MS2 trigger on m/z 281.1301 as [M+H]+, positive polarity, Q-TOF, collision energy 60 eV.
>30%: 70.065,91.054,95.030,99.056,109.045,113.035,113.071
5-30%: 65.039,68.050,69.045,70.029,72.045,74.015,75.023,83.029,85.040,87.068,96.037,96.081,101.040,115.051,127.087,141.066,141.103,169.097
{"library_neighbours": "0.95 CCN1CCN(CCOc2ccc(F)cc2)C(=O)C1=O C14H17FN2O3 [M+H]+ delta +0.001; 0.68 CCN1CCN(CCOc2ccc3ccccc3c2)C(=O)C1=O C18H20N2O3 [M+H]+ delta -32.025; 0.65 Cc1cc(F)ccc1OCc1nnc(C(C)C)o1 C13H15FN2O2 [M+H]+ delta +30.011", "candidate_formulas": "C14H17FN2O3 (+1.8 ppm), C12H22FO4P (-4.1 ppm), C7H20N8S2 (-8.6 ppm); 24 CHNOPSFCl formulas within 10 ppm", "formula": "C14H17FN2O3", "groups": "lactam; benzene ring; piperazine; aryl fluoride", "smiles": "CCN1CCN(CCOc2ccccc2F)C(=O)C1=O"}
